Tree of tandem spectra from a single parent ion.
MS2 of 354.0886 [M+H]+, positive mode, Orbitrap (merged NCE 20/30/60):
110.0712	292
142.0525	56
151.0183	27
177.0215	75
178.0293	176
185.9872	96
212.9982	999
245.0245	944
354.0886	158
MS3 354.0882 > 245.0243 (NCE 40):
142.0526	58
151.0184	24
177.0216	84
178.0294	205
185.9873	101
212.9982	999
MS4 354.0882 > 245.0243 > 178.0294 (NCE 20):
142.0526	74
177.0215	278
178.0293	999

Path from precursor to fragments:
C15H18Cl2N5O+ -(C5H7N3)-> C10H11Cl2N2O+ -(CH4ClO)-> C9H7ClN2+
FORMULA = C15H17Cl2N5O
SMILES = COC1CC(c2nnc3n2CCC3)N(c2ncc(Cl)cc2Cl)C1
